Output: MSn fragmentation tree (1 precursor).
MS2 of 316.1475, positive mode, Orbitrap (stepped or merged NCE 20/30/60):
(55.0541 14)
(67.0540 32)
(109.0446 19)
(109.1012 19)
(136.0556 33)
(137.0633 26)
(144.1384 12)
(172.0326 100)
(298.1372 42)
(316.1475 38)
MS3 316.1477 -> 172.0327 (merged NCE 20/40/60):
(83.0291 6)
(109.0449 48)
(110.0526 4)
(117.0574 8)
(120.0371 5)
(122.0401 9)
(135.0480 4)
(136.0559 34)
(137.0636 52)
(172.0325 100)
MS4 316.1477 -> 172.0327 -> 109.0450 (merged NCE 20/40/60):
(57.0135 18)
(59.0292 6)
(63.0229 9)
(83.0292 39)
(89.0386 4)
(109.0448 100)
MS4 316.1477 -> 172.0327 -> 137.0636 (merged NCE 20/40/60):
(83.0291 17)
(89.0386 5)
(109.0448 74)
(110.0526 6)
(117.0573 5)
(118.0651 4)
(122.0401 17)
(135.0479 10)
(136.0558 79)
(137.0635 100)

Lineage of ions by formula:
C16H24ClFNO2+ -(C8H16O2)-> C8H8ClFN+ -(CH2ClN)-> C7H6F+
C16H24ClFNO2+ -(C8H16O2)-> C8H8ClFN+ -(Cl)-> C8H8FN+
adduct	[M+H]+
formula	C16H23ClFNO2
smiles	OCC(NCC(O)c1ccc(F)cc1Cl)C1CCCCC1
